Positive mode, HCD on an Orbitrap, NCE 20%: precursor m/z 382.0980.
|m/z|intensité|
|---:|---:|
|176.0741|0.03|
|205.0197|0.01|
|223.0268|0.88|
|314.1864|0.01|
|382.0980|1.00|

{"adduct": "[M+H]+", "candidate_formulas": "C13H19NO12 (0.0 ppm), C13H10F3N9O2 (-0.6 ppm), C17H20ClN3O3S (-1.7 ppm), C16H9F2N9O (+2.4 ppm); 75 CHNOPSFCl formulas within 5 ppm", "formula": "C17H20ClN3O3S", "name": "1-[1-(3-chlorophenyl)-1H-imidazole-4-carbonyl]-4-(methanesulfonylmethyl)piperidine", "smiles": "CS(=O)(=O)CC1CCN(C(=O)c2cn(-c3cccc(Cl)c3)cn2)CC1"}
